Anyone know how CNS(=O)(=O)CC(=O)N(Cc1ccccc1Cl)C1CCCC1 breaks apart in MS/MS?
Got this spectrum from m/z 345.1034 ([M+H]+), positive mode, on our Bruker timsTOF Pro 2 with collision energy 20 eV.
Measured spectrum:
[
98.0969 / 10 (C6H12N+);
125.0157 / 100 (C7H6Cl+);
156.0578 / 4 (C8H11ClN+);
219.0805 / 4 (C8H15N2O3S+);
245.9986 / 12 (C9H9ClNO3S+);
277.0415 / 7 (C10H14ClN2O3S+);
314.0617 / 38 (C14H17ClNO3S+);
345.1033 / 4 (C15H22ClN2O3S+)
]
CCS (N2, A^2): 174.7
